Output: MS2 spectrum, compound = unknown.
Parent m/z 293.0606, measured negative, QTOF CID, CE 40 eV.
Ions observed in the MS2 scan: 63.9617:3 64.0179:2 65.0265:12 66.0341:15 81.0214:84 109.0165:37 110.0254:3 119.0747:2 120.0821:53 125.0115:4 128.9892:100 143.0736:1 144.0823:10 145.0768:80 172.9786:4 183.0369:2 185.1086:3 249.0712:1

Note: [M-H]- assumed; M = 293.0606 + 1.0073 = 294.0679 Da.
Taking C13H14N2O4S from the 58 candidates at 10 ppm (+1.5 ppm error, RDBE 8).
What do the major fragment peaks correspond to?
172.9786 C5H3NO4S-, loss of C8H10N
128.9892 C4H3NO2S-, loss of C9H10NO2
120.0821 C8H10N-, loss of C5H3NO4S
109.0165 C5H3NO2-, loss of C8H10NO2S
66.0341 C4H4N-, loss of C9H9NO4S
63.9617 O2S-, loss of C13H13N2O2
Interpreted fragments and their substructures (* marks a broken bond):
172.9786 *S(=O)(=O)c1c[nH]c(C(=O)O)c1
128.9892 *c1cc(S(*)(=O)=O)c[nH]1
120.0821 *Nc1cccc(C)c1C
109.0165 *c1c[nH]c(C(=O)O)c1
The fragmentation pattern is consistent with Cc1cccc(NS(=O)(=O)c2c[nH]c(C(=O)O)c2)c1C, formula C13H14N2O4S.
